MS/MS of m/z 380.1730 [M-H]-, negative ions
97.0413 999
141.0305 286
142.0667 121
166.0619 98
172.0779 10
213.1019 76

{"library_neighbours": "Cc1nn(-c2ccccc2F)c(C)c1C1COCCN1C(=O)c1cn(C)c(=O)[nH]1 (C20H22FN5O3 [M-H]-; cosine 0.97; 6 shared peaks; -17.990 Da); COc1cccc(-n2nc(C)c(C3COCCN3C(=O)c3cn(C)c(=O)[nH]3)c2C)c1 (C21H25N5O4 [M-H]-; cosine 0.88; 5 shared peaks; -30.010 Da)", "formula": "C20H23N5O3", "precursor_ion": "C20H22N5O3-", "fragments": "213.1019 C13H13N2O-; 166.0619 C7H8N3O2-; 142.0667 C10H8N-; 97.0413 C4H5N2O-", "smiles": "Cc1nn(-c2ccccc2)c(C)c1C1COCCN1C(=O)c1cn(C)c(=O)[nH]1", "instrument": "Bruker timsTOF Pro 2", "collision_energy": "40 eV", "ccs": "196.5"}
